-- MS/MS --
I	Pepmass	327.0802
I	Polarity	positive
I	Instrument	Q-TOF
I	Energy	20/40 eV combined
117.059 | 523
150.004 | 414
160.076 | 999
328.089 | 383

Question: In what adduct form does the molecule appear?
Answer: [M+H-H2O]+
Question: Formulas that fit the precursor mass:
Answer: C10H16N8O2S2 (-0.8 ppm), C17H16N2O4S (+1.2 ppm), C23H11F3 (+6.4 ppm); 100 CHNOPSFCl formulas within 10 ppm
Question: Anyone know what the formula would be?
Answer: C17H16N2O4S
Question: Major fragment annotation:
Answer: 160.076 C10H10NO+
Question: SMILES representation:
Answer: N#Cc1ccc(S(=O)(=O)Nc2ccc(CCCC(=O)O)cc2)cc1
Question: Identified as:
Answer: 4-[4-(4-cyanobenzenesulfonamido)phenyl]butanoic acid
